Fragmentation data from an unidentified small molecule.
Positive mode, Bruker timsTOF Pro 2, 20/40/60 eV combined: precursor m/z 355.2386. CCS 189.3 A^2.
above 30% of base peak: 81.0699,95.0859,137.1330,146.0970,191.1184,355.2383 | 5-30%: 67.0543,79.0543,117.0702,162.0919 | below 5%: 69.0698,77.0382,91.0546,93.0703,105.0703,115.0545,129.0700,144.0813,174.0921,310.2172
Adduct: [M+H]+
Formula: C22H30N2O2
Smiles: C1CCC2CCCCC2C1C(=O)N1CCC(C(N)=O)(c2ccccc2)C1
Name: 1-(decahydronaphthalene-1-carbonyl)-3-phenylpyrrolidine-3-carboxamide
